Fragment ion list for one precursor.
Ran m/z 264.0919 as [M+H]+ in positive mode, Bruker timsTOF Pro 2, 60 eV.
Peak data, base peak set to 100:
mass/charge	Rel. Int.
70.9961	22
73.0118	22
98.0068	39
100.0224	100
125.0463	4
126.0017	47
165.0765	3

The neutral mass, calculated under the [M+H]+ assumption, is 264.0919 - 1.0073 = 263.0846 Da.
Formula: C11H13N5OS, +2.1 ppm, RDBE 8 (one of 19 candidates at 10 ppm).
Fragment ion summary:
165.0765 C7H9N4O+, loss of C4H5NS
126.0017 C5H4NOS+, loss of C6H10N4
125.0463 C4H5N4O+, loss of C7H9NS
100.0224 C4H6NS+, loss of C7H8N4O
98.0068 C4H4NS+, loss of C7H10N4O
Pieces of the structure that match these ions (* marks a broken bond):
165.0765 *C(=O)Nc1nnc(C)n1C1CC1
126.0017 *C(=O)c1scnc1C
125.0463 *C(=O)Nc1nnc(C)n1*
100.0224 *c1scnc1C
Confirmed: Cc1ncsc1C(=O)Nc1nnc(C)n1C1CC1 (C11H13N5OS).
